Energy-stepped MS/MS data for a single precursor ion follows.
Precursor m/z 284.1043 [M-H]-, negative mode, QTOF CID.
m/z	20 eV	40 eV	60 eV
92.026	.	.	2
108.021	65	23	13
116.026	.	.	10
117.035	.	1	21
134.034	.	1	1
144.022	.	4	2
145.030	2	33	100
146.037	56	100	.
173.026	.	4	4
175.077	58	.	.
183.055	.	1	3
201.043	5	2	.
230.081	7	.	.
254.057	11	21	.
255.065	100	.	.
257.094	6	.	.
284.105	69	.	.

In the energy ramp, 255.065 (C13H9N3O3-) starts as the base peak and 145.030 (C9H5O2-) ends as it.
1. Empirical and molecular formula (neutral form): C15H15N3O3
2. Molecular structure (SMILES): CCOc1ccc2c(c1)C=C(C(=O)Nc1cn[nH]c1)CO2
3. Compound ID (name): 6-ethoxy-N-(1H-pyrazol-4-yl)-2H-chromene-3-carboxamide
